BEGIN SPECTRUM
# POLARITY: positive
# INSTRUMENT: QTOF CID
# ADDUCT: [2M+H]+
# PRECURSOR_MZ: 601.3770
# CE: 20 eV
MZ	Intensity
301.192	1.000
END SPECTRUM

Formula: C18H24N2O2
Fragments: 301.192 C18H25N2O2+
